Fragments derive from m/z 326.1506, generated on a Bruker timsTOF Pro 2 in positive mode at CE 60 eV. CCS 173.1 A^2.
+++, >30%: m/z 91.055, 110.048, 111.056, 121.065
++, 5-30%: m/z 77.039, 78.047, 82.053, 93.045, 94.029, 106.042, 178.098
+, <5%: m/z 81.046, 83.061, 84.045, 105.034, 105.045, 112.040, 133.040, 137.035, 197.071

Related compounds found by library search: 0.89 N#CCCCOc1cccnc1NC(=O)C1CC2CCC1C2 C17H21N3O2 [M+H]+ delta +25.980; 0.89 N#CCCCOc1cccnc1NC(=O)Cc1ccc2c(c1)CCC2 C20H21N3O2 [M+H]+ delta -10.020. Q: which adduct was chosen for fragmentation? [M+H]+. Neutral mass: 325.1426. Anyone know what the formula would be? C18H19N3O3. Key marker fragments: 91.055 = benzyl/tropylium; 77.039 = phenyl. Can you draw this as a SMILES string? COc1cccc(CC(=O)Nc2ncccc2OCCCC#N)c1. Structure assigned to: N-[3-(3-cyanopropoxy)pyridin-2-yl]-2-(3-methoxyphenyl)acetamide.
